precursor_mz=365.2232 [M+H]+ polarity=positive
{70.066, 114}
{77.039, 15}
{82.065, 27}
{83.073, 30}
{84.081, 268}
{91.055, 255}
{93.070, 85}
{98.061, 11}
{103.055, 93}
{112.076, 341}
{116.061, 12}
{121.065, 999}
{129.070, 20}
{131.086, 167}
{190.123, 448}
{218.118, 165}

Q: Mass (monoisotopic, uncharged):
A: 364.2151
Q: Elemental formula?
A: C23H28N2O2
Q: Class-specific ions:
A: 91.055 = benzyl/tropylium; 70.066 = pyrrolinium (proline/pyrrolidine immonium)
Q: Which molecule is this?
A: 2-[2-({[(1-phenylcyclopropyl)methyl]amino}methyl)phenoxy]-1-(pyrrolidin-1-yl)ethan-1-one
Q: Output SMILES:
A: O=C(COc1ccccc1CNCC1(c2ccccc2)CC1)N1CCCC1
Q: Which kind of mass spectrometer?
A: Bruker timsTOF Pro 2
Q: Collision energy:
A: 40 eV
Q: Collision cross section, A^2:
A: 191.4
